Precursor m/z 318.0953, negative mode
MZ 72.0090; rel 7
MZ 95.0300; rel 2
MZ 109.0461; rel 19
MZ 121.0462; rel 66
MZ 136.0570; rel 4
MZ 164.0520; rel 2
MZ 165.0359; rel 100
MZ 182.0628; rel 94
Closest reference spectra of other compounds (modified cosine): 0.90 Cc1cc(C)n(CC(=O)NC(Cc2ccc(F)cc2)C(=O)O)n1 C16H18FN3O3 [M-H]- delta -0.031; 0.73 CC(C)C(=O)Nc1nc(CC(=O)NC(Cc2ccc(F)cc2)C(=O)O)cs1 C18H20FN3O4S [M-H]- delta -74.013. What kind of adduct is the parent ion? [M-H]-. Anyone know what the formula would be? C17H15F2NO3. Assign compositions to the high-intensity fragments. 182.0628 C9H9FNO2-; 165.0359 C9H6FO2-; 121.0462 C8H6F-; 109.0461 C7H6F-; 72.0090 C2H2NO2-. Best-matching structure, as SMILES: c1cc(F)cc(CC(=O)NC(Cc2ccc(F)cc2)C(=O)O)c1. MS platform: Bruker timsTOF Pro 2. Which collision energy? 40 eV. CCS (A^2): 171.4.
